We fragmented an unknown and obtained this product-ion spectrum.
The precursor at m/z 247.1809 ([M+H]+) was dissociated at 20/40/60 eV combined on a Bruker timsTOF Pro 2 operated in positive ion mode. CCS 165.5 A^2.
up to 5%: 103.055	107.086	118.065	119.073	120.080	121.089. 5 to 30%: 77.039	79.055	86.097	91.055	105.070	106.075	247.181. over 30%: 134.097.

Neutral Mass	246.1732
Precursor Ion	C15H23N2O+
Fragments	134.097 C9H12N+, 105.070 C8H9+, 91.055 C7H7+, 86.097 C5H12N+, 77.039 C6H5+
Diagnostic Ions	77.039 = phenyl
Formula	C15H22N2O
Rdbe	6
Groups	amide; aniline nitrogen; benzene ring; piperidine
Smiles	Cc1cc(C)cc(NCC(=O)N2CCCCC2)c1
